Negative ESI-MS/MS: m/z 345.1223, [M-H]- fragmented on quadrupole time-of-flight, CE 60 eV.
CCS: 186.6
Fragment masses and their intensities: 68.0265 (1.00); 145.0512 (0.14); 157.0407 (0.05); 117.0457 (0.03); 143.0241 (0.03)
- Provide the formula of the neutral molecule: C17H14N8O
- Resolved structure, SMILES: Cn1cnnc1-c1cccc(NC(=O)c2ccnc(-n3cncn3)c2)c1
